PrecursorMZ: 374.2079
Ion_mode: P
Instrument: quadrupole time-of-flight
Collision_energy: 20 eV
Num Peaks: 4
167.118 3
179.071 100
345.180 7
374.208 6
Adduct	[M+H]+
Neutral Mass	373.2002
Candidate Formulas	C20H27N3O4 (+1.3 ppm), C21H23N7 (-2.3 ppm), C13H32FN5O2S2 (+6.6 ppm), C17H28F5NO2 (-9.1 ppm), C16H29FN5O2P (-9.8 ppm); 54 CHNOPSFCl formulas within 10 ppm
Formula	C20H27N3O4
Fragments	345.180 C19H25N2O4+, 179.071 C10H11O3+
Smiles	CCn1nccc1C1OCCC1CNCc1cc(OC)c2c(c1)OCCO2
